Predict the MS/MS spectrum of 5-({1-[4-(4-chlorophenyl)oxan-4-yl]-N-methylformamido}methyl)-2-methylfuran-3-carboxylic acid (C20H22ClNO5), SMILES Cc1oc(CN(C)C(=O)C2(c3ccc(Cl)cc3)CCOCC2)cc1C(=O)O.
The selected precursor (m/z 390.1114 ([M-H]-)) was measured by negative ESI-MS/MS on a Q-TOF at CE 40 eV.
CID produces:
195.0580 [999], 159.0816 [320], 150.0566 [104], 193.0423 [104], 93.0339 [62], 346.1188 [31], 252.0815 [26]
CCS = 205.7
